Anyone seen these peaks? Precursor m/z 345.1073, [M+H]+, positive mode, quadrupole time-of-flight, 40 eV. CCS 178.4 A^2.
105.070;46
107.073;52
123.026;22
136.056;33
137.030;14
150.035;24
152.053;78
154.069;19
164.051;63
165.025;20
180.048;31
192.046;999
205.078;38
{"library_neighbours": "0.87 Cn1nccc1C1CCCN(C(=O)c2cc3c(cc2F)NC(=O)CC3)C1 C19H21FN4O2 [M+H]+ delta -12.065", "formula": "C18H17FN2O2S", "fragments": "205.078 C11H10FN2O+, 192.046 C10H7FNO2+, 164.051 C9H7FNO+, 136.056 C8H7FN+, 107.073 C7H9N+", "rdbe": "11", "smiles": "CSc1cccc(N(C)C(=O)c2cc3c(cc2F)NC(=O)CC3)c1"}
